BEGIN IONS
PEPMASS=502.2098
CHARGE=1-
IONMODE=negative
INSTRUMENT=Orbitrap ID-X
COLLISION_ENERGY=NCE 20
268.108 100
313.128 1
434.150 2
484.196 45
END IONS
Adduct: [M-H]-
Candidate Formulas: C27H29N5O5 (+0.4 ppm), C19H39ClFN5O3S2 (+0.8 ppm), C21H38N5O3PS2 (+3.4 ppm); 123 CHNOPSFCl formulas within 5 ppm
Formula: C27H29N5O5
Smiles: CC(C)C1(O)NC(=O)C(CC2(O)c3ccccc3N3C(=O)C(C)(C)NC32)n2c1nc1ccccc1c2=O
Name: Scequinadoline I
